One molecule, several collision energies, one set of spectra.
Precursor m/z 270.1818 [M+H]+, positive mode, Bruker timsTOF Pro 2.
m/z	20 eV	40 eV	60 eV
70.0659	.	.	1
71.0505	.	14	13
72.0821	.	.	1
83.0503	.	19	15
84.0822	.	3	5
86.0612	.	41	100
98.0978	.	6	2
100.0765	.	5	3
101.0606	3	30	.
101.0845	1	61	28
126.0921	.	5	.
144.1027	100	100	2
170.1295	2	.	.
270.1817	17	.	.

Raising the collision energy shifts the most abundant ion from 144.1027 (C7H14NO2+) to 86.0612 (C4H8NO+).
FRAGMENTS: 144.1027 C7H14NO2+; 101.0845 C5H11NO+; 101.0606 C5H9O2+; 86.0612 C4H8NO+; 83.0503 C5H7O+; 71.0505 C4H7O+
FORMULA: C13H23N3O3
SMILES: CN(Cc1noc(C(C)(C)C)n1)C1(CO)CCOC1
